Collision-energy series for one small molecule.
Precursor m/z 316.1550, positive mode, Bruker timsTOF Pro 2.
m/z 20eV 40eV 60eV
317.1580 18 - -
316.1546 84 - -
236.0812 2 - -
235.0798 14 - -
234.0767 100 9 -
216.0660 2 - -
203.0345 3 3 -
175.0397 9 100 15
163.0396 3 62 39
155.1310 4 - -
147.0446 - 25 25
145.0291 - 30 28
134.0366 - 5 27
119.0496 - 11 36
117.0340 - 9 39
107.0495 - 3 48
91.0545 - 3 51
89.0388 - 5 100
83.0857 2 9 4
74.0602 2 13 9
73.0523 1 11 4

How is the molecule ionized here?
[M+H]+
Best-fit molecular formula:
C18H21NO4
Proposed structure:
CN(C(=O)COc1ccc2ccc(=O)oc2c1)C1CCCCC1
